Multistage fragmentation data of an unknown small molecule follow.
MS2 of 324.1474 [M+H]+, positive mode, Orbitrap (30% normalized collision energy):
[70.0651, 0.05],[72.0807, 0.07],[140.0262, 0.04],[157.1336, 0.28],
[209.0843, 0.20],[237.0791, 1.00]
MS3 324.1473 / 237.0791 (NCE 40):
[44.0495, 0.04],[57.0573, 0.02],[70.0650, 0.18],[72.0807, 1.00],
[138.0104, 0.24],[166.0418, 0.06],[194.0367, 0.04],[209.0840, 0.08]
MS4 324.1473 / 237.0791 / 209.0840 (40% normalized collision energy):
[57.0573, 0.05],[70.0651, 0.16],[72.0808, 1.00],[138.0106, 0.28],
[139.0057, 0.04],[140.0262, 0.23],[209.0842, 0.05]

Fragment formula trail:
C16H23ClN3O2+, minus C4H9NO gives C12H14ClN2O+, minus CO gives C11H14ClN2+
formula: C16H22ClN3O2
smiles: O=C1C(N(C)CC(=O)NC(C)C)CCN1c1ccccc1Cl
